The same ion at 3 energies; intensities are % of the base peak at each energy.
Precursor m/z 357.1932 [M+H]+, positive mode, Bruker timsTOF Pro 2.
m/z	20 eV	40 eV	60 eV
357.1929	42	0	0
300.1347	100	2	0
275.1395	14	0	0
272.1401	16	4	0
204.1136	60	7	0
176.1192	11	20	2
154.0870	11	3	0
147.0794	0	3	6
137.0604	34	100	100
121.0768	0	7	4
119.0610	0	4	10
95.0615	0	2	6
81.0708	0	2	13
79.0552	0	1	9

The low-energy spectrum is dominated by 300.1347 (C16H18N3O3+), the high-energy spectrum by 137.0604 (C8H9O2+).
Fragments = 300.1347 C16H18N3O3+; 275.1395 C15H19N2O3+; 272.1401 C15H18N3O2+; 204.1136 C11H14N3O+; 176.1192 C10H14N3+; 154.0870 C8H12NO2+; 137.0604 C8H9O2+; 119.0610 C7H7N2+
Formula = C19H24N4O3
Smiles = CCc1oc(C(=O)NC2CC(=O)N(C3CC3)C2c2ccnn2C)cc1C
